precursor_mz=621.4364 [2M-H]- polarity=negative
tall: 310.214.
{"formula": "C16H29N3O3", "instrument": "Bruker timsTOF Pro 2", "collision_energy": "40 eV", "ccs": "252.0"}
